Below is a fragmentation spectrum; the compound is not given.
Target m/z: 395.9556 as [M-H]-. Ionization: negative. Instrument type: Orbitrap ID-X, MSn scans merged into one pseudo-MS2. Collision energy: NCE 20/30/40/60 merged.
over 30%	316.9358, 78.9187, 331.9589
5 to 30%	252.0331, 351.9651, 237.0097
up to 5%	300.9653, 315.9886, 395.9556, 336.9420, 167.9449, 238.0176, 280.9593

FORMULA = C15H10BrClFN3O2
GROUPS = carboxylic acid; aniline nitrogen; benzene ring; imidazole; aryl fluoride; aryl chloride; aryl bromide
SMILES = Cn1cnc2c(F)c(Nc3ccc(Br)cc3Cl)c(C(=O)O)cc21
